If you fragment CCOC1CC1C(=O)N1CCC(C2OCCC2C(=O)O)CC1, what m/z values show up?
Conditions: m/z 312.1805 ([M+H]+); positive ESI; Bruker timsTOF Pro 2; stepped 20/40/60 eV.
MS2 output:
{"mass_to_charge": [69.0333, 79.0539, 85.0286, 91.0544, 94.0654, 96.0443, 120.0818, 134.0966, 135.1040, 182.1174, 192.1385, 198.1138, 200.1285, 238.1438, 266.1392, 312.1812],
 "RelativeIntensity": [32, 41, 625, 46, 45, 33, 51, 86, 94, 141, 32, 63, 571, 230, 687, 1000],
 "label": ["C4H5O+", "C6H7+", "C4H5O2+", "C7H7+", "C6H8N+", "C5H6NO+", "C8H10N+", "C9H12N+", "C9H13N+", "C10H16NO2+", "C12H18NO+", "C10H16NO3+", "C10H18NO3+", "C13H20NO3+", "C14H20NO4+", "C16H26NO5+"]}
Collision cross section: 175.6
